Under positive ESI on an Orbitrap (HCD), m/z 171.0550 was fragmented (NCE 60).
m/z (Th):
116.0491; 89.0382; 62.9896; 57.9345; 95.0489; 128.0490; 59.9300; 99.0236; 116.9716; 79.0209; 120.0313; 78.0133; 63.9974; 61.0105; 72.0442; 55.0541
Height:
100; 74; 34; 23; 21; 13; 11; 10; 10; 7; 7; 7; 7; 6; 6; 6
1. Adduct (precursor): [M+H-H2O]+
2. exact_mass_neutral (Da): 188.0586
3. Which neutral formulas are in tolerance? C10H8N2O2 (-1.5 ppm), C7H12ClF3 (+1.7 ppm), C5H9ClN6 (+3.0 ppm)
4. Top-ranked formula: C10H8N2O2
5. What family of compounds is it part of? Organoheterocyclic compounds > Azoles
6. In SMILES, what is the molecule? O=C(O)c1cnc(-c2ccccc2)[nH]1
